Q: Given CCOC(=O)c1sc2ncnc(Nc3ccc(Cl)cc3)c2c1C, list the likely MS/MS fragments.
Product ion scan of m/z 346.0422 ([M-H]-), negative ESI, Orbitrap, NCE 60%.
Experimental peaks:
m/z 274.021, int 100, ann C13H9ClN3S-
m/z 272.005, int 99, ann C13H7ClN3S-
m/z 136.010, int 20
m/z 237.036, int 11
m/z 65.014, int 9
m/z 164.028, int 6, ann C7H6N3S-
m/z 273.013, int 6
m/z 215.038, int 5
m/z 57.975, int 5
m/z 162.013, int 4, ann C7H4N3S-
m/z 240.032, int 4
m/z 238.044, int 4, ann C13H8N3S-
m/z 135.002, int 4
m/z 213.022, int 4
m/z 256.993, int 3, ann C13H6ClN2S-
m/z 236.029, int 3, ann C13H6N3S-
